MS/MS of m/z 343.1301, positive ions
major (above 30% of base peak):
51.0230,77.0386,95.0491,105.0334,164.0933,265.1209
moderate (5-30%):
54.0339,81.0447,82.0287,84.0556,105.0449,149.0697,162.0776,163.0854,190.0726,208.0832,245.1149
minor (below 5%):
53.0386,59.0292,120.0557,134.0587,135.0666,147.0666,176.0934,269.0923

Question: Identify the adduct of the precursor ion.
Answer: [M+H]+
Question: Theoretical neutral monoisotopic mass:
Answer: 342.1216
Question: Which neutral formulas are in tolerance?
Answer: C12H24Cl2N4O3 (+0.8 ppm), C11H16ClFN10 (-1.1 ppm), C12H20F2N2O7 (-3.0 ppm), C18H18N2O5 (+3.7 ppm), C18H27ClS2 (-4.2 ppm); 35 CHNOPSFCl formulas within 5 ppm
Question: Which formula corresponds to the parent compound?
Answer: C18H18N2O5
Question: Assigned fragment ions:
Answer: 269.0923 C15H13N2O3+, 105.0334 C7H5O+, 82.0287 C4H4NO+, 77.0386 C6H5+, 54.0339 C3H4N+, 53.0386 C4H5+, 51.0230 C4H3+
Question: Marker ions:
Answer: 105.0334 = benzoyl; 77.0386 = phenyl
Question: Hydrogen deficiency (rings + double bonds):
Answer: 11
Question: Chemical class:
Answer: Carboxylic acids and derivatives / Amino acids, peptides, and analogues
Question: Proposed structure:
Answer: c1(C(=O)NC(Cc2ccc([N+](=O)[O-])cc2)C(=O)OCC)ccccc1
Question: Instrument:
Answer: Orbitrap ID-X, MSn scans merged into one pseudo-MS2
Question: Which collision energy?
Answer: merged NCE 15/20/40/60
